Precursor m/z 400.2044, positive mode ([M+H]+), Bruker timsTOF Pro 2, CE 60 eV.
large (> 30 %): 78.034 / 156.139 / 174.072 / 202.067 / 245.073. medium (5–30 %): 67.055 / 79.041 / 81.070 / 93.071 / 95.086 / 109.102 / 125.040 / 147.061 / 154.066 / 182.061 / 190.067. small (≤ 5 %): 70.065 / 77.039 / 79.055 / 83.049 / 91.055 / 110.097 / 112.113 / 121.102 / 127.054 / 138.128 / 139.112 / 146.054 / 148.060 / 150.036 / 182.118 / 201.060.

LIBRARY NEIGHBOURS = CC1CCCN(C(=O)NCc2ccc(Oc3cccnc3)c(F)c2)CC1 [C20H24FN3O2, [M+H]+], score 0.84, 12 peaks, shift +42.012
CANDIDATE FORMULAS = C22H26FN3O3 (+3.3 ppm), C15H34N3O5PS (+3.6 ppm), C10H26F5N9S (+4.8 ppm); 78 CHNOPSFCl formulas within 10 ppm
FORMULA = C22H26FN3O3
PRECURSOR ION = C22H27FN3O3+
FRAGMENTS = 245.073 C13H10FN2O2+, 202.067 C12H9FNO+, 78.034 C5H4N+
GROUPS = urea; benzene ring; pyridine; pyrrolidine; aryl fluoride
SMILES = O=C(NCc1ccc(Oc2cccnc2)c(F)c1)N1CCC(C2CCOCC2)C1
